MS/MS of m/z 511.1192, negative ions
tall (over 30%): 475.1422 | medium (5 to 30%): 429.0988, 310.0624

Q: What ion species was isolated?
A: [M+Cl]-
Q: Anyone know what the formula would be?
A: C25H21FN4O5
Q: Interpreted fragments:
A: 475.1422 C25H20FN4O5-
Q: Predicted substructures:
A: ester; amide; benzene ring; pyridine; pyrimidine; aryl fluoride
Q: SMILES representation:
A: n1(Cc2ccc(F)cc2)c(=O)c2ncccc2n(CC(=O)Nc2ccccc2C(=O)OCC)c1=O
Q: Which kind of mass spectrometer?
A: Orbitrap ID-X
Q: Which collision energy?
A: NCE 15
